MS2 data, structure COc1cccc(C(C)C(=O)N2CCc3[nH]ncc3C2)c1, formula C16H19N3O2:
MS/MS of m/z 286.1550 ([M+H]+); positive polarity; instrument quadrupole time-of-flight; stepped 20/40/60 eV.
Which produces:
strong (>30%): 95.0607 [C5H7N2+] 105.0702 [C8H9+] 124.0872 [C6H10N3+] 135.0808 [C9H11O+] 286.1552 [C16H20N3O2+]
medium (5-30%): 77.0385 [C6H5+] 79.0542 [C6H7+] 103.0546 [C8H7+]
CCS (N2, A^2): 168.1
